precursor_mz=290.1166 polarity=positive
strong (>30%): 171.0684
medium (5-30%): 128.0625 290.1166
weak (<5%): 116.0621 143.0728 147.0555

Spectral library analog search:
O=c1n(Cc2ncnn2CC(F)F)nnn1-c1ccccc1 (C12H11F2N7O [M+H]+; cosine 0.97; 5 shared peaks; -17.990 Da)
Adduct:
[M+H]+
Formulas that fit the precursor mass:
C12H12FN7O (+2.0 ppm), C11H17ClFN5O (-4.3 ppm), C11H22ClF2NOS (+5.0 ppm), C17H14F3N (+5.2 ppm), C10H22F2NO2PS (+5.6 ppm); 34 CHNOPSFCl formulas within 10 ppm
Neutral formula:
C12H12FN7O
In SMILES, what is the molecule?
c1ccccc1-n1nnn(Cc2ncnn2CCF)c1=O
Record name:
1-{[1-(2-fluoroethyl)-1H-1,2,4-triazol-5-yl]methyl}-4-phenyl-4,5-dihydro-1H-1,2,3,4-tetrazol-5-one
MS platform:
Bruker timsTOF Pro 2
Energy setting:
20 eV
Collision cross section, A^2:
164.6
